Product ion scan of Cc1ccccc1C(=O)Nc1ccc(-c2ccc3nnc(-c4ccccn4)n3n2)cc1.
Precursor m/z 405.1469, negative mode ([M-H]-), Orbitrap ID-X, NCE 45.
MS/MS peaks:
over 30% | 41.9980 [CNO-]	196.0619 [C10H6N5-]	235.0866	287.1040 [C16H11N6-]
5 to 30% | 169.0511	273.1025	387.1356 [C24H15N6-]	405.1460 [C24H17N6O-]
